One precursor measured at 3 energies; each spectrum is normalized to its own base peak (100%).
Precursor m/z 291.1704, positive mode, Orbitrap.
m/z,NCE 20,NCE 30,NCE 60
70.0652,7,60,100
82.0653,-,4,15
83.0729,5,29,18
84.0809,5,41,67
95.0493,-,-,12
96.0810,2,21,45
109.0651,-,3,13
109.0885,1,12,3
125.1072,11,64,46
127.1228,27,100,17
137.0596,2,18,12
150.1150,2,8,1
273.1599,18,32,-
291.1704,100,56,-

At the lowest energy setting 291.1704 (C16H23N2O3+) is the base peak; at the highest, 70.0652 (C4H8N+) is.
adduct: [M+H]+
formula: C16H22N2O3
smiles: COc1ccc(OCC(=O)N2CCN3CCCC3C2)cc1
